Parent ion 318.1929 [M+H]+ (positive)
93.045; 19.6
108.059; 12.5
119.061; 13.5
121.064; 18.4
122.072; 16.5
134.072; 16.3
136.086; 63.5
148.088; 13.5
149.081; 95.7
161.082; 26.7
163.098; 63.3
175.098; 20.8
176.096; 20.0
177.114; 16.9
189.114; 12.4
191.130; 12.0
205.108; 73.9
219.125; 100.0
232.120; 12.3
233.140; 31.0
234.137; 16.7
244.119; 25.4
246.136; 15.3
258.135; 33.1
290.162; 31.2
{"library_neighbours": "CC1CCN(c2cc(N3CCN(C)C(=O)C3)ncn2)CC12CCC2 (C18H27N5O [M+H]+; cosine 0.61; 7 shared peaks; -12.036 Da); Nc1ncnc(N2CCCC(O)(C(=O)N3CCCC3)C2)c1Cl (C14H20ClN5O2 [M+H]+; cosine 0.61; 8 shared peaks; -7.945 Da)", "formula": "C16H23N5O2", "rdbe": "8", "smiles": "CN1CCN(c2cc(N3CCOC4(CCC4)C3)ncn2)CC1=O", "instrument": "Bruker timsTOF Pro 2", "collision_energy": "60 eV", "ccs": "182.3"}
